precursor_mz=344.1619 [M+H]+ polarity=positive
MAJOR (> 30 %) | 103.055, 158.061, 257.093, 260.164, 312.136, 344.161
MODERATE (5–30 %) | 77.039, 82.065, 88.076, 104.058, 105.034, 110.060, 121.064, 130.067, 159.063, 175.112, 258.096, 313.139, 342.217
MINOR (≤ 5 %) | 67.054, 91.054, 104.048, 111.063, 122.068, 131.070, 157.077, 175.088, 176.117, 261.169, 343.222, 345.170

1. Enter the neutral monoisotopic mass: 343.1532
2. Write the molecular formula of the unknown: C18H21N3O4
3. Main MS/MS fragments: 312.136 C17H18N3O3+; 257.093 C14H13N2O3+; 158.061 C10H8NO+; 130.067 C9H8N+; 110.060 C6H8NO+; 88.076 C4H10NO+; 82.065 C5H8N+; 77.039 C6H5+
4. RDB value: 10
5. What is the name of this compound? 1-(2-methoxyethyl)-5-oxo-N-[(2-phenyl-1,3-oxazol-4-yl)methyl]pyrrolidine-3-carboxamide
6. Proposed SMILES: COCCN1CC(C(=O)NCc2coc(-c3ccccc3)n2)CC1=O
7. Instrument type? Bruker timsTOF Pro 2
8. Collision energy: 20/40/60 eV combined
9. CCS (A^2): 180.4
